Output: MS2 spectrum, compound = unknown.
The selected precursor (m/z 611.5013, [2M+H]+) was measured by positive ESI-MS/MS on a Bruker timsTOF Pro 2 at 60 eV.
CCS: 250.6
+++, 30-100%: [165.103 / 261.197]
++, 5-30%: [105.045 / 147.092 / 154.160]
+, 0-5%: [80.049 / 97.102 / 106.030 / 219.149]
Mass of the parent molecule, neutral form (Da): 305.2467. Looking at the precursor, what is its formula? C36H63N6O2+. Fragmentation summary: 261.197 C16H25N2O+; 165.103 C9H13N2O+; 154.160 C10H20N+. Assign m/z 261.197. C16H25N2O+. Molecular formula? C18H31N3O. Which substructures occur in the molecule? amide, tertiary amine. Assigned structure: CCCN(CC1CCCCC1)C(=O)c1ccc(CN(C)C)[nH]1.
